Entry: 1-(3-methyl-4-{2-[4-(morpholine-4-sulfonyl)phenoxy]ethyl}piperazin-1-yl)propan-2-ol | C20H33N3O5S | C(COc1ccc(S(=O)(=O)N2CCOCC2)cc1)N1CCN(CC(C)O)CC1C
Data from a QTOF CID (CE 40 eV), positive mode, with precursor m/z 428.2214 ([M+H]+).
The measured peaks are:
Major	428.2228 / 410.2123 / 395.1884
Moderate	313.1227 / 185.1656 / 139.1235 / 98.0971 / 226.0544 / 116.1077 / 367.1575 / 339.1388 / 113.1080
Ion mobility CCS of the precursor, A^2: 193.5
